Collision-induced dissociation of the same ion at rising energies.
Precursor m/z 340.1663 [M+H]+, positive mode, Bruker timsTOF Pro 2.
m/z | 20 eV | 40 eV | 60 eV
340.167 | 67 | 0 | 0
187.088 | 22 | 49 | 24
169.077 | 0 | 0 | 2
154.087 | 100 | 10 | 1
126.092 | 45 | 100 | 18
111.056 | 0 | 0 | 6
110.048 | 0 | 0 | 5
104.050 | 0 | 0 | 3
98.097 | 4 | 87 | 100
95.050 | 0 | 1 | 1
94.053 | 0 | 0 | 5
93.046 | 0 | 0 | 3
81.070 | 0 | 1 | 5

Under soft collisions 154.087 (C8H12NO2+) leads; under hard collisions 98.097 (C6H12N+) leads.
Q: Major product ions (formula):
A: 187.088 C11H11N2O+; 154.087 C8H12NO2+; 126.092 C7H12NO+; 98.097 C6H12N+
Q: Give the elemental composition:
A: C19H21N3O3
Q: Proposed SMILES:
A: O=C(CN1CCCCCC1=O)Nc1cnccc1Oc1ccccc1
Q: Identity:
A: 2-(2-oxoazepan-1-yl)-N-(4-phenoxypyridin-3-yl)acetamide
